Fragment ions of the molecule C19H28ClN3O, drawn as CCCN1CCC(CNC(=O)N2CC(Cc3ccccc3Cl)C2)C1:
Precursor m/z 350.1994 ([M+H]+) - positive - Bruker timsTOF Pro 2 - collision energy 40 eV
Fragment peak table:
strong (>30%): 169.134 [C9H17N2O+]
medium (5-30%): 124.113 [C8H14N+] 127.088 [C6H11N2O+]
weak (<5%): 82.066 [C5H8N+] 84.081 [C5H10N+] 125.016 [C7H6Cl+] 126.129 [C8H16N+]
Collision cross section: 187.2
